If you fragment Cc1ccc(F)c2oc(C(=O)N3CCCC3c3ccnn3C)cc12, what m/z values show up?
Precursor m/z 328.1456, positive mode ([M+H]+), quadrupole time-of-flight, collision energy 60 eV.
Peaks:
(177.0353,956) "C10H6FO2+"
(149.0404,37) "C9H6FO+"
(135.0923,22)
(121.0456,999) "C8H6F+"
(119.0608,20) "C7H7N2+"
(101.0393,184)
(95.0611,33)
(95.0303,28)
(83.0610,54) "C4H7N2+"
(75.0235,34)
